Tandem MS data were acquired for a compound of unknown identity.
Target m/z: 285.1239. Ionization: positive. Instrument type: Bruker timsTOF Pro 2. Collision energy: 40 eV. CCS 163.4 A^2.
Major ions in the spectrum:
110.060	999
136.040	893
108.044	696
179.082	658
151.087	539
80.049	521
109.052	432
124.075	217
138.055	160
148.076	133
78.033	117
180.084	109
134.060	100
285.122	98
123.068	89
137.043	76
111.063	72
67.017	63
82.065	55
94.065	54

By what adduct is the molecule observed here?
[M+H]+
What's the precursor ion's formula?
C16H17N2O3+
Fragment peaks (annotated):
136.040 C7H6NO2+, 110.060 C6H8NO+, 108.044 C6H6NO+
Elemental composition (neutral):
C16H16N2O3
Can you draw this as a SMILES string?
Cn1ccc(C(=O)N2CCOc3ccccc3C2)cc1=O
Library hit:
1-methyl-4-(2,3,4,5-tetrahydro-1,4-benzoxazepine-4-carbonyl)-1,2-dihydropyridin-2-one
